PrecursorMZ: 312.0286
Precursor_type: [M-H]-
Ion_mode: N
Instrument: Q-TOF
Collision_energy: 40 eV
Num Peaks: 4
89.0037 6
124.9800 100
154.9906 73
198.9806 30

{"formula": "C13H12ClNO6", "groups": "carboxylic acid; amide; benzene ring; morpholine; aryl chloride", "smiles": "O=C(O)C1COCCN1C(=O)c1cc(Cl)c2c(c1)OCO2"}
